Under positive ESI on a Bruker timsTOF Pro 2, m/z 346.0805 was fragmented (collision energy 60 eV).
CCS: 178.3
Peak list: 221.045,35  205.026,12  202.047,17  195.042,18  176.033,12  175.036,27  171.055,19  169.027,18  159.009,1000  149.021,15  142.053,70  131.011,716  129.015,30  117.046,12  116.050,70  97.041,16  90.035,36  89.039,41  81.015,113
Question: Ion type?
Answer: [M+H]+
Question: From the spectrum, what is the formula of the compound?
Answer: C17H10F3N3O2
Question: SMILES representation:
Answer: c1(F)cc(C(=O)Nc2cccc(Oc3cccnn3)c2)cc(F)c1F
